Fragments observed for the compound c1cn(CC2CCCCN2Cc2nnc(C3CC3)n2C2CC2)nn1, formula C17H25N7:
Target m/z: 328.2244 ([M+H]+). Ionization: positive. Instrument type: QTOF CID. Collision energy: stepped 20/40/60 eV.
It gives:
strong (>30%): 122.097 179.130 [C9H15N4+] 328.225 [C17H26N7+]
medium (5-30%): 80.049 [C5H6N+] 82.065 [C5H8N+] 94.065 [C6H8N+] 95.061 [C5H7N2+] 96.081 [C6H10N+] 98.097 [C6H12N+] 110.097 [C7H12N+] 123.102 151.124 162.103 [C9H12N3+] 231.135 [C11H15N6+] 259.192 [C15H23N4+]
CCS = 177.2
